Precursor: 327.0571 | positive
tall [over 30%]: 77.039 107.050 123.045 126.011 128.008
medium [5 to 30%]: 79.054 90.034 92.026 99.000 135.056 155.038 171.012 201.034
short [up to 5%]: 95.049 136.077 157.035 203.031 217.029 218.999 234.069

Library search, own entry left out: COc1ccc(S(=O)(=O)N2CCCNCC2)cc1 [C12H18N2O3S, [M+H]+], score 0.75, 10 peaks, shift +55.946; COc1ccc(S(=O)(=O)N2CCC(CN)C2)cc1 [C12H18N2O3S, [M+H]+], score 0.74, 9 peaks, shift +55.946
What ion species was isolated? [M+H]+
Which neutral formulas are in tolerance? C15H10F4N2S (-0.8 ppm), C14H15ClN2O3S (+1.9 ppm), C11H13ClF6O2 (-3.1 ppm), C14H18Cl2F2S (+7.3 ppm); 106 CHNOPSFCl formulas within 10 ppm
Which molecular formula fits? C14H15ClN2O3S
What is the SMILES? COc1ccc(S(=O)(=O)N(C)Cc2ccc(Cl)cn2)cc1
Instrument: Bruker timsTOF Pro 2
Collision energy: 40 eV
Collision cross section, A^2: 171.7
